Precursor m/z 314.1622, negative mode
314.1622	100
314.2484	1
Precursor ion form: [M-H]-. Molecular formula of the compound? C16H21N5O2. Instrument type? Orbitrap ID-X. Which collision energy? NCE 20.
